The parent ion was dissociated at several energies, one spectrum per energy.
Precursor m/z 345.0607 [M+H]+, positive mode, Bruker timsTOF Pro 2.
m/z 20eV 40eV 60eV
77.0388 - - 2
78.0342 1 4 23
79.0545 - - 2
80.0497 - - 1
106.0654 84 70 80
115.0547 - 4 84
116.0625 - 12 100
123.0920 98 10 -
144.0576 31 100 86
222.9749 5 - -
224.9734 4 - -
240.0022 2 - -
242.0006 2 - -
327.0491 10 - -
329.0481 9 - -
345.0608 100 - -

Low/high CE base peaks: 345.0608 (C17H18BrN2O+) / 116.0625 (C9H8+).
fragments	144.0576 C10H8O+; 123.0920 C7H11N2+; 116.0625 C9H8+; 115.0547 C9H7+; 106.0654 C7H8N+; 78.0342 C5H4N+
formula	C17H17BrN2O
smiles	CC(NC(=O)C1CC1c1cccc(Br)c1)c1ccccn1
